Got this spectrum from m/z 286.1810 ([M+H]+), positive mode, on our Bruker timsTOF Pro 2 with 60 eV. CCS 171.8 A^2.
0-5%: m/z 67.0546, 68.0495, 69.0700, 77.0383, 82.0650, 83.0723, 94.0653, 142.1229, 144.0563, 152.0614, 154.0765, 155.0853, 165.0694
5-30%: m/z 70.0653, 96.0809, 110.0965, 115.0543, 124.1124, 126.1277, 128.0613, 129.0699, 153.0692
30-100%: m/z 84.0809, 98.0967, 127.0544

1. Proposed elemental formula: C18H23NO2
2. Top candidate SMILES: OC(COc1ccc2ccccc2c1)CN1CCCCC1
